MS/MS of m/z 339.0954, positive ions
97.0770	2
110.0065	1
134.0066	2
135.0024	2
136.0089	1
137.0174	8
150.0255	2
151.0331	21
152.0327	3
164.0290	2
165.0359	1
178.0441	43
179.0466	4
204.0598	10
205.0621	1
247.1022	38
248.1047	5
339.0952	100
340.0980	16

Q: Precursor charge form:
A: [M+H]+
Q: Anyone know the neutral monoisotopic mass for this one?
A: 338.0871
Q: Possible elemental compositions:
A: C19H15FN2OS (-2.3 ppm), C14H18N4O2S2 (+3.0 ppm), C8H20F2N4O4S2 (-3.8 ppm), C11H14N8O3S (-8.4 ppm); 100 CHNOPSFCl formulas within 10 ppm
Q: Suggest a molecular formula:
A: C14H18N4O2S2
Q: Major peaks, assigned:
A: 247.1022 C12H15N4S+; 204.0598 C10H10N3S+; 178.0441 C8H8N3S+; 137.0174 C6H5N2S+
Q: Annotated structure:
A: O=S1(=O)CCC(N2CCN(c3ncnc4ccsc34)CC2)C1
Q: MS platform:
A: Bruker timsTOF Pro 2
Q: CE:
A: 20/40/60 eV combined
Q: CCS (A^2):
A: 177.3
